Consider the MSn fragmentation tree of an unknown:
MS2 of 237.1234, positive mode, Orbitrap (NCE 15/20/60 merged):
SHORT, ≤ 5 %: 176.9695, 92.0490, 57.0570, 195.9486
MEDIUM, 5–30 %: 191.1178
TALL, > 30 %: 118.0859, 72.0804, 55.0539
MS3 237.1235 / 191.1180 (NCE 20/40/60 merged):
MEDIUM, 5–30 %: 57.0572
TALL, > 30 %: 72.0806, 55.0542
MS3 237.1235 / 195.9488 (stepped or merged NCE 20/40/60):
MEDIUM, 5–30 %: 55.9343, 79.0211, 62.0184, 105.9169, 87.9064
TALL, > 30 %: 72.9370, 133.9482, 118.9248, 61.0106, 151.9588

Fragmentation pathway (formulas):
C12H17N2O3+, minus CH2O2 gives C11H15N2O+
Adduct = [M+H]+
Formula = C12H16N2O3
Smiles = CC(C)C(NC(=O)Nc1ccccc1)C(=O)O
